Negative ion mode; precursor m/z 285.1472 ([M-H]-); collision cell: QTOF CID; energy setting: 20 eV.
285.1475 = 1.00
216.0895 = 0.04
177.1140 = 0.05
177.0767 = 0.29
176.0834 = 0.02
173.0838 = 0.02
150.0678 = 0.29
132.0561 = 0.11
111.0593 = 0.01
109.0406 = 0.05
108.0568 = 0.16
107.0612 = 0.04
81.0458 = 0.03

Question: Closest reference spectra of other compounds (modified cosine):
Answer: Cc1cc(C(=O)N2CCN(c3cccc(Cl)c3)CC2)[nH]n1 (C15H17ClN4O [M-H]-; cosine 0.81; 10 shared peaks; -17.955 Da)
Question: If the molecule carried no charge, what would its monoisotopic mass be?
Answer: 286.1542
Question: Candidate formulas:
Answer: C14H18N6O (+0.9 ppm), C13H23ClN4O (-5.5 ppm), C13H22N2O5 (+5.6 ppm), C11H24F2N2O2S (+6.4 ppm), C8H23ClN6O3 (+8.6 ppm); 19 CHNOPSFCl formulas within 10 ppm
Question: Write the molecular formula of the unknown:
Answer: C14H18N6O
Question: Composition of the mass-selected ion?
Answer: C14H17N6O-
Question: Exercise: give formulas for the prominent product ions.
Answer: 177.1140 C9H13N4-; 177.0767 C8H9N4O-; 150.0678 C7H8N3O-; 132.0561 C7H6N3-; 109.0406 C5H5N2O-; 108.0568 C5H6N3-; 107.0612 C6H7N2-
Question: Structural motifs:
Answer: amide; piperazine; pyrazole; pyrimidine
Question: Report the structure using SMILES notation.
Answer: Cc1cc(C(=O)N2CCN(c3ccnc(C)n3)CC2)[nH]n1
Question: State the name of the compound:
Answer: 2-methyl-4-[4-(3-methyl-1H-pyrazole-5-carbonyl)piperazin-1-yl]pyrimidine
